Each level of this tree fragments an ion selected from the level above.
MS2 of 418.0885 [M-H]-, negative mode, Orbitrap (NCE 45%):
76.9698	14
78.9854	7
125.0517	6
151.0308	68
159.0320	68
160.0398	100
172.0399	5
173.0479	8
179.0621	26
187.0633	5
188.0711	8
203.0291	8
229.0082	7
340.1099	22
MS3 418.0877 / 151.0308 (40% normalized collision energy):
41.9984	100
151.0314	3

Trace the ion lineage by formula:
C19H17FN3O5S-, minus C12H13NO4S gives C7H4FN2O-
Question: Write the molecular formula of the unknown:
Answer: C19H18FN3O5S
Question: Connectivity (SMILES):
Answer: Cc1ccc2c(c1)C(=O)N(C(C)C(=O)Nc1ccc(F)c(NS(C)(=O)=O)c1)C2=O
